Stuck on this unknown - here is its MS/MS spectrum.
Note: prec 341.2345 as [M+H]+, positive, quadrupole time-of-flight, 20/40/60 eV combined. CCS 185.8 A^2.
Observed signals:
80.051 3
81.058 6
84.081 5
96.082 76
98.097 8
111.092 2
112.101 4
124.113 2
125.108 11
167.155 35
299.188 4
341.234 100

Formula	C20H28N4O
Smiles	Cc1ccccc1Cc1nnc(CN2CC(N3CCCC3)CC2C)o1
